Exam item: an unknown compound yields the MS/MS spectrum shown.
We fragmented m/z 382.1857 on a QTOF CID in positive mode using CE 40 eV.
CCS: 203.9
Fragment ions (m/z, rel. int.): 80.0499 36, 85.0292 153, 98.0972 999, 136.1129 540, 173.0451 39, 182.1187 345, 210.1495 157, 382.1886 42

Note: [M+Na]+ assumed; M = 382.1857 - 22.9892 = 359.1965 Da.
formula_candidates=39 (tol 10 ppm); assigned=C18H25N5O3; error=+2.1 ppm; rdbe=9
The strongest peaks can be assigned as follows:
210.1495 C12H20NO2+, loss of C6H5N4NaO
182.1187 C10H16NO2+, loss of C8H9N4NaO
136.1129 C9H14N+, loss of C9H11N4NaO3
98.0972 C6H12N+, loss of C12H13N4NaO3
85.0292 C4H5O2+, loss of C14H20N5NaO
Product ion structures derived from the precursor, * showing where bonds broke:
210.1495 *C1CCCCCN1C(=O)C1CC1OCC
98.0972 *C1CCCCCN1*
85.0292 *OC1CC1C(*)=O
Everything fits 1-(2-ethoxycyclopropanecarbonyl)-2-[5-(1-methyl-1H-pyrazol-4-yl)-1,2,4-oxadiazol-3-yl]azepane, C18H25N5O3, SMILES CCOC1CC1C(=O)N1CCCCCC1c1noc(-c2cnn(C)c2)n1.
